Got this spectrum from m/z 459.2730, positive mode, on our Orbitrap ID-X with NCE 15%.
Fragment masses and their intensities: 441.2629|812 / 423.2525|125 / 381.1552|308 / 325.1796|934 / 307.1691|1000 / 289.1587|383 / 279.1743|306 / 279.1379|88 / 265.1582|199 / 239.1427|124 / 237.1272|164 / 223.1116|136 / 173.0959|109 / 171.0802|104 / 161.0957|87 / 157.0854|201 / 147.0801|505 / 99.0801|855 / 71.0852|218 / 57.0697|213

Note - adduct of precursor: [M+H]+
Molecular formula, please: C27H38O6
What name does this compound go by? prednisolone tebutate
Enter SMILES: CC(C)(C)CC(=O)OCC(=O)C1(O)CCC2C3CCC4=CC(=O)C=CC4(C)C3C(O)CC21C
